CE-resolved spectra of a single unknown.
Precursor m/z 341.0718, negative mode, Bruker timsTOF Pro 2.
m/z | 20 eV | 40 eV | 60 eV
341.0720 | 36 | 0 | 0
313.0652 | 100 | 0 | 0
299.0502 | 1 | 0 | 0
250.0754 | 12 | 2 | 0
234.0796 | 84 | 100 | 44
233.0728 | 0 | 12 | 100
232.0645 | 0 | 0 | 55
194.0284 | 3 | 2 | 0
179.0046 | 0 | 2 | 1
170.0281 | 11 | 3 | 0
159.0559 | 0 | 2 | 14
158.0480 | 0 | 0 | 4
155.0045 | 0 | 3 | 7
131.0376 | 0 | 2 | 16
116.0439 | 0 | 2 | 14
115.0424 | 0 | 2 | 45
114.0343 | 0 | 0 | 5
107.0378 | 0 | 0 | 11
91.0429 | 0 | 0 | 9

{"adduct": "[M-H]-", "formula": "C16H14N4O3S", "smiles": "CS(=O)(=O)c1ccc(NC(=O)c2ccccc2-n2ccnn2)cc1"}
